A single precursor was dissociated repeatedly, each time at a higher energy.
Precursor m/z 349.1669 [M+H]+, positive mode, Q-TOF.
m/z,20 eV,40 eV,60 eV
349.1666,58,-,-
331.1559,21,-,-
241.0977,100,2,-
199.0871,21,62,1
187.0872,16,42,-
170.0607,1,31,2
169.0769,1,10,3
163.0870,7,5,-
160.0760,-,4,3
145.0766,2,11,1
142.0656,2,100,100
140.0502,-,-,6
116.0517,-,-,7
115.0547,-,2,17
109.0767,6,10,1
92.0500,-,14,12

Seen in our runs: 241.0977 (C14H13N2O2+) tops the low-energy scan, 142.0656 (C10H8N+) tops the high-energy scan.
1. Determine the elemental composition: C20H20N4O2
2. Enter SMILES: Cc1cc(C(=O)NCCC(=O)NCc2ccccn2)nc2ccccc12
